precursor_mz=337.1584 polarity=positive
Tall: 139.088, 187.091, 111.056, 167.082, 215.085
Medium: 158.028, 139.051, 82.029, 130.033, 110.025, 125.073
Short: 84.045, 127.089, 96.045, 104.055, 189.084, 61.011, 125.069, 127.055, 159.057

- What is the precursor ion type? [M+H]+
- Candidate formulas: C7H20ClF3N10 (-0.5 ppm), C17H24N2O3S (+1.1 ppm), C17H22ClFN4 (-1.7 ppm); 49 CHNOPSFCl formulas within 10 ppm
- Proposed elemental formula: C17H24N2O3S
- Connectivity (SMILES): CSCCC1NC(=O)N(CCCOc2cc(C)ccc2C)C1=O
- Which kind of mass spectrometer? Bruker timsTOF Pro 2
- Energy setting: 40 eV
- Collision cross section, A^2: 182.5
